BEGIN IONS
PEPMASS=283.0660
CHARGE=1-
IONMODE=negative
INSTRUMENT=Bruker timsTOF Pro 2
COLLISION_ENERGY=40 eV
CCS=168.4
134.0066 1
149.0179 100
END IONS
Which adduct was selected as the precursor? [M-H]-
Neutral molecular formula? C14H12N4OS
Key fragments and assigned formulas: 149.0179 C7H5N2S-
Proper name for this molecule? 3-(1,3-benzothiazol-2-yl)-1-[(pyridin-2-yl)methyl]urea
Propose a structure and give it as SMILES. O=C(NCc1ccccn1)Nc1nc2ccccc2s1
